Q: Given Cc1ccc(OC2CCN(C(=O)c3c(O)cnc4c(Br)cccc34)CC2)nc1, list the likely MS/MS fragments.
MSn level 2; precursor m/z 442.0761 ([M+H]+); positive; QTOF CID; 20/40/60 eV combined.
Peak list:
442.0768 (310), 333.0243 (809), 290.9766 (30), 278.9766 (33), 254.1050 (28), 253.0974 (33), 251.9518 (58), 249.9504 (999), 223.9642 (54), 221.9554 (452), 212.0589 (21), 205.9605 (196), 193.9608 (51), 193.1344 (26), 110.0605 (274), 92.0500 (40), 84.0816 (165)
